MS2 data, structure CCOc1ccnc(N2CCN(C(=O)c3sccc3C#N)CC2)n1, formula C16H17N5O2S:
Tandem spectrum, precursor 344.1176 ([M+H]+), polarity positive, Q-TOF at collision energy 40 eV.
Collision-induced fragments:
Mz = [135.002, 135.986, 138.067, 164.082, 179.028, 205.043, 273.045, 316.088];
y = [33, 999, 167, 121, 232, 49, 39, 241];
label = ["C6H3N2S+", "C6H2NOS+", "C6H8N3O+", "C8H10N3O+", "C8H7N2OS+", "C10H9N2OS+", "", "C14H14N5O2S+"]
